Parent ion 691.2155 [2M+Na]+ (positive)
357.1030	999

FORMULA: C17H16F2N2O3
INSTRUMENT: Bruker timsTOF Pro 2
COLLISION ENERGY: 20 eV
CCS: 257.2
